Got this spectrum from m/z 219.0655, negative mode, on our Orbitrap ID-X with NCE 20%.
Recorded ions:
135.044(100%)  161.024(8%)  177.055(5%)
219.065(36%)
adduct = [M-H]-
candidate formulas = C7H13ClN4O2 (+0.3 ppm), C10H14F2OS (-2.6 ppm), C12H12O4 (-3.6 ppm); 6 CHNOPSFCl formulas within 5 ppm
formula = C12H12O4
np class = Shikimates and Phenylpropanoids > Diarylheptanoids
groups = ketone; phenol; benzene ring
smiles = CC(=O)C=C(O)C=Cc1ccc(O)c(O)c1
name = hispolon
reported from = Inonotus hispidus, Phellinus merrillii, Phellinus linteus, Phellinus igniarius
